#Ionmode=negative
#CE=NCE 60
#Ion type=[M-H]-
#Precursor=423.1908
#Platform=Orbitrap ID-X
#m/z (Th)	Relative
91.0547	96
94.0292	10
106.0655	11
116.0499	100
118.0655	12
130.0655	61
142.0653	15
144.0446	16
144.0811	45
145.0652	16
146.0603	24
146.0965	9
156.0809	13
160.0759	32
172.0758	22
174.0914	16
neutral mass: 424.1998
formula: C24H28N2O5
name: benazepril
smiles: CCOC(=O)C(CCc1ccccc1)NC1CCc2ccccc2N(CC(=O)O)C1=O
